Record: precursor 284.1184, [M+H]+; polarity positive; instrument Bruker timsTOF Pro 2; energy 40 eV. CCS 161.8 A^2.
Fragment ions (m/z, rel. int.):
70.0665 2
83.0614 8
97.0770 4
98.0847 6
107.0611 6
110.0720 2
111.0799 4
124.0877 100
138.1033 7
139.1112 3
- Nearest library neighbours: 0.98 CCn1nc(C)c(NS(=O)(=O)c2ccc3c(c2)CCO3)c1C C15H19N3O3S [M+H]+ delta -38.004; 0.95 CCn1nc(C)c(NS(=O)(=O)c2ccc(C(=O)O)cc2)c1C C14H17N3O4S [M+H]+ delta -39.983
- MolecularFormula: C11H17N5O2S
- For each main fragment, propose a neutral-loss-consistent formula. 138.1033 C7H12N3+, 124.0877 C6H10N3+, 83.0614 C4H7N2+
- Please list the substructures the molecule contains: sulfonamide, pyrazole
- Molecular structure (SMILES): CCn1nc(C)c(NS(=O)(=O)c2ccnn2C)c1C
